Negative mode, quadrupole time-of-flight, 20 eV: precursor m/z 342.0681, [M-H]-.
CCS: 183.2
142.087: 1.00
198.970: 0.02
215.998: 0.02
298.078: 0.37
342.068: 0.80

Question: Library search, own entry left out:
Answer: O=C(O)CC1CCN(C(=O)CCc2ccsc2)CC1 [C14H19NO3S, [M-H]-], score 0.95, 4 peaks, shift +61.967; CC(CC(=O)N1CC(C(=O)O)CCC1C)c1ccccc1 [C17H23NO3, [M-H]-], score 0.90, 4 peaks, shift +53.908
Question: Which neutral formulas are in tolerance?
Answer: C16H19Cl2NO3 (+3.4 ppm), C10H14ClN9OS (+6.8 ppm), C14H12F3N3O4 (-7.6 ppm); 92 CHNOPSFCl formulas within 10 ppm
Question: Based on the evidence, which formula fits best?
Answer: C16H19Cl2NO3
Question: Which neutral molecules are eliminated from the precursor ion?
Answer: CO2 (carbon dioxide) to 298.078
Question: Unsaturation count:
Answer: 7
Question: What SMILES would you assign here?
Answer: CC1CCC(C(=O)O)CN1C(=O)CCc1ccc(Cl)c(Cl)c1
